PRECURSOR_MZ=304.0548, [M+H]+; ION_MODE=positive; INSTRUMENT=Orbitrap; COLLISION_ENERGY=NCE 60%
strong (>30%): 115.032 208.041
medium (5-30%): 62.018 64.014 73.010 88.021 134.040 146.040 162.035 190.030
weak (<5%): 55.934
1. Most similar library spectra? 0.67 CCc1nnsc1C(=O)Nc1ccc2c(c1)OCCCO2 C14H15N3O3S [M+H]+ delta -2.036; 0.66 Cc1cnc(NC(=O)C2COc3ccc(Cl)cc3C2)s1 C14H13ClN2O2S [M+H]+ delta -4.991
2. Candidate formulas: C13H12ClF2NO3 (+0.5 ppm), C14H10FN3O2S (-0.8 ppm), C8H13Cl2F2N5O (+3.3 ppm), C11H11F2N3O3S (-4.6 ppm); 29 CHNOPSFCl formulas within 5 ppm
3. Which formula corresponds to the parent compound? C14H10FN3O2S
4. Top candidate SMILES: Cc1cnc(NC(=O)c2c[nH]c3c(F)cccc3c2=O)s1
